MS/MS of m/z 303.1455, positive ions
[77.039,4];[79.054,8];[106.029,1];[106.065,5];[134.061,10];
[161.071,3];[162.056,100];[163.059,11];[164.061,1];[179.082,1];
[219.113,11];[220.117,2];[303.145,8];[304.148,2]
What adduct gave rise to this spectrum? [M+H]+. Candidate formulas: C15H18N4O3 (+1.1 ppm), C13H20F2N4S (+1.8 ppm), C12H19FN4O4 (-2.7 ppm), C15H18F4N2 (-7.9 ppm); 33 CHNOPSFCl formulas within 10 ppm. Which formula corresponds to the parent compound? C15H18N4O3. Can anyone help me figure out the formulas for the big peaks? 219.113 C12H15N2O2+, 162.056 C9H8NO2+, 134.061 C8H8NO+. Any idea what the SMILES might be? o1nc(C)nc1C(C)(C)NC(=O)c1cc2c([nH]c1=O)CCC2. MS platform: Bruker timsTOF Pro 2. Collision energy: stepped 20/40/60 eV. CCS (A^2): 170.9.
